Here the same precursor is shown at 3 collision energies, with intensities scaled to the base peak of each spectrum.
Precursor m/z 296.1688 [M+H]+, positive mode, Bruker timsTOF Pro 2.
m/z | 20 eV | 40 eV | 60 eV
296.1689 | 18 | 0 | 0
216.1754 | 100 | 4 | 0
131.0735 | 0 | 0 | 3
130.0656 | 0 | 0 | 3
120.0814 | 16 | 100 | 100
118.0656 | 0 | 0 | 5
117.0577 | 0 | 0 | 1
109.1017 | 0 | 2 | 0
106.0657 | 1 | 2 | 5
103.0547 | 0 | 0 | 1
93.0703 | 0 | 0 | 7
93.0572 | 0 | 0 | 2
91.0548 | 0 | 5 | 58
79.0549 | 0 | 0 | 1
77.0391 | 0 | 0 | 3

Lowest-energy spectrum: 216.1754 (C15H22N+) on top. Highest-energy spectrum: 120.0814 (C8H10N+) on top.
{"fragments": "216.1754 C15H22N+; 120.0814 C8H10N+; 91.0548 C7H7+", "formula": "C16H25NO2S", "smiles": "c1(CS(C)(=O)=O)ccccc1NCC1CCCCC1C", "name": "2-(methanesulfonylmethyl)-N-[(2-methylcyclohexyl)methyl]aniline"}
